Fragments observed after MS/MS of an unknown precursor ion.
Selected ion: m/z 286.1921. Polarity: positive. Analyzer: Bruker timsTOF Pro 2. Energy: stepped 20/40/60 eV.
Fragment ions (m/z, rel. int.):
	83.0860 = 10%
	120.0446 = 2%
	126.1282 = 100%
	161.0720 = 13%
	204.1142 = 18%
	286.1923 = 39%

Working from [M+H]+: M = 286.1921 - 1.0073 = 285.1848 Da.
The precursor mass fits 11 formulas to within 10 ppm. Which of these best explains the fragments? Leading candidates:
C17H23N3O +2.5 ppm, 100%
C12H23F4N3 +7.1 ppm, 77%
C10H20FN9 +7.9 ppm, 77%
m/z 161.0720 -> C9H9N2O+ (from C17H23N3O); no match within C12H23F4N3.
Most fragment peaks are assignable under C17H23N3O, so it is kept (+2.5 ppm, RDBE 8).
Fragments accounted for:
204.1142 C11H14N3O+, loss of C6H10
161.0720 C9H9N2O+, loss of C8H15N
126.1282 C8H16N+, loss of C9H8N2O
83.0860 C6H11+, loss of C11H13N3O
Proposed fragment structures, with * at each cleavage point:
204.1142 *N(C)Cc1nc2ccccc2c(=O)n1C
161.0720 *c1nc2ccccc2c(=O)n1C
126.1282 *CN(C)C(C)C1CCC1
83.0860 *C(C)C1CCC1
It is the C17H23N3O compound drawn as n1c(CN(C)C(C)C2CCC2)n(C)c(=O)c2ccccc12.
